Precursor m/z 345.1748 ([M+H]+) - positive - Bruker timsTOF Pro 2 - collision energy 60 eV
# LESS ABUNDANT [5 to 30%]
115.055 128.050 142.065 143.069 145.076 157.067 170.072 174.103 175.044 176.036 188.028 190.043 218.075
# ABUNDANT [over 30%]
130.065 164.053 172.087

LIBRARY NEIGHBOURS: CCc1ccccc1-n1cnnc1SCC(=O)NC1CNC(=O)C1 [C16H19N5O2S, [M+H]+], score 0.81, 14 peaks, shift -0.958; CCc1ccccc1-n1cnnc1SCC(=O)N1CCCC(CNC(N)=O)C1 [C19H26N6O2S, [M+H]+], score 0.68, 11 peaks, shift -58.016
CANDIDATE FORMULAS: C18H24N4OS (+1.3 ppm), C17H29ClN2OS (-4.0 ppm), C20H22F2N2O (-7.3 ppm); 50 CHNOPSFCl formulas within 10 ppm
FORMULA: C18H24N4OS
PRECURSOR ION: C18H25N4OS+
FRAGMENTS: 218.075 C11H12N3S+; 190.043 C9H8N3S+; 188.028 C9H6N3S+; 174.103 C10H12N3+; 172.087 C10H10N3+; 170.072 C10H8N3+; 157.067 C8H13OS+
SMILES: CCc1ccccc1-n1cnnc1SCC(=O)NC1CCCCC1
